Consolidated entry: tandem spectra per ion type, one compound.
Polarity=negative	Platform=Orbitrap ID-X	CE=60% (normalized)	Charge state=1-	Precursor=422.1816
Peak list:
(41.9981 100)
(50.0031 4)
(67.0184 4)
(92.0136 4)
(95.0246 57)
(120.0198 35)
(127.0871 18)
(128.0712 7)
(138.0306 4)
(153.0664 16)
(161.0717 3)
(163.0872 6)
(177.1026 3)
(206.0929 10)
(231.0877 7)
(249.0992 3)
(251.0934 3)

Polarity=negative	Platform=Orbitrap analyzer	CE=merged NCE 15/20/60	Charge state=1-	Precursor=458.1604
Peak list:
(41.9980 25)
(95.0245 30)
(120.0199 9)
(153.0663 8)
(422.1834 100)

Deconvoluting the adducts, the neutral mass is 423.1889 from 422.1816 as [M-H]-; 423.1910 from 458.1604 as [M+Cl]-.
FORMULA	C22H25N5O4
FRAGMENTS	from the [M+Cl]- precursor, 422.1834 C22H24N5O4-, 153.0663 C7H9N2O2-, 120.0199 C5H2N3O-, 95.0245 C4H3N2O-, 41.9980 CNO-
SMILES	CC(=O)N1CCC(NC(=O)C2CCCCN2C(=O)c2ccc(=O)[nH]n2)c2ccccc21
